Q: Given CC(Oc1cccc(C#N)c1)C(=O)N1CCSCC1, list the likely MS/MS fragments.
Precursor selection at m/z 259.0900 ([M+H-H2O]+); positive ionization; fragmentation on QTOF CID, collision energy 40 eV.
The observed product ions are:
70.9954|0.19 [C3H3S+] 98.9904|0.43 [C4H3OS+] 112.0220|0.07 [C5H6NS+] 140.0169|1.00 [C6H6NOS+]
Ion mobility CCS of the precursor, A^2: 153.0
